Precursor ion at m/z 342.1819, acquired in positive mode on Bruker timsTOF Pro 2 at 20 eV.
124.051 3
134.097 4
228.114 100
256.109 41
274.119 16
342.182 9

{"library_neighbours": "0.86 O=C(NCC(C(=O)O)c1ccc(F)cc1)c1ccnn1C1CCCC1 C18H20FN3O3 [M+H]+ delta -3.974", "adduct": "[M+H]+", "formula": "C19H23N3O3", "smiles": "CC(CNC(=O)c1ccnn1C1CCCC1)(C(=O)O)c1ccccc1"}
